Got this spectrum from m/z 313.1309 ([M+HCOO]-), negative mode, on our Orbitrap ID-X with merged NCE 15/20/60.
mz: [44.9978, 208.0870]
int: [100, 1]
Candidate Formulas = C7H18ClFN8 (0.0 ppm), C15H16N4O (+1.1 ppm), C12H25FOS2 (-1.4 ppm), C15H24S2 (+2.8 ppm), C7H20N6O3S (+3.5 ppm); 7 CHNOPSFCl formulas within 5 ppm
Formula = C15H16N4O
Smiles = CC(=O)NC(C)c1cnn(-c2ccc(C#N)cc2)c1C
